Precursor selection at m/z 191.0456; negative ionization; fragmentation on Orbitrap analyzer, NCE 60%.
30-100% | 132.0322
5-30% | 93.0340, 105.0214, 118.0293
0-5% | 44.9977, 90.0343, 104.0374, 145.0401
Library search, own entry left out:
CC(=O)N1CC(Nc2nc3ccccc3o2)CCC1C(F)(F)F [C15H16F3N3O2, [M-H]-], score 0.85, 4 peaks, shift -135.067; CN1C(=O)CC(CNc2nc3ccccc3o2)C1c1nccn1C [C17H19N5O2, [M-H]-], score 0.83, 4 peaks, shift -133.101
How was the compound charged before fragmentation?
[M-H]-
Suggest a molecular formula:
C9H8N2O3
Elemental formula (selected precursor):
C9H7N2O3-
Annotate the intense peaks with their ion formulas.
132.0322 C7H4N2O-, 118.0293 C7H4NO-, 104.0374 C6H4N2-
Annotated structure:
c1nn(C)c2c(O)cc(C(=O)O)cc12
